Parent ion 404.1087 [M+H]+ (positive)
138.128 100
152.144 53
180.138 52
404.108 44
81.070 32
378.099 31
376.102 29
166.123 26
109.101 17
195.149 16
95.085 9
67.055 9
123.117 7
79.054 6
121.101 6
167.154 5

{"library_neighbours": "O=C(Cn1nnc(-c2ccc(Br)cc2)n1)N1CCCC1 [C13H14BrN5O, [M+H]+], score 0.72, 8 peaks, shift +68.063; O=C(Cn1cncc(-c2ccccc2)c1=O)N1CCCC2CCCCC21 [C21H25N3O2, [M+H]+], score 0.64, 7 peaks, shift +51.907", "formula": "C18H22BrN5O", "fragments": "180.138 C11H18NO+, 166.123 C10H16NO+, 152.144 C10H18N+, 138.128 C9H16N+, 109.101 C8H13+, 95.085 C7H11+, 81.070 C6H9+, 67.055 C5H7+", "smiles": "O=C(Cn1nnc(-c2ccc(Br)cc2)n1)N1CCC2CCCCC2C1", "name": "2-[5-(4-bromophenyl)-2H-1,2,3,4-tetrazol-2-yl]-1-(decahydroisoquinolin-2-yl)ethan-1-one", "instrument": "Bruker timsTOF Pro 2", "collision_energy": "20/40/60 eV combined", "ccs": "198.1"}
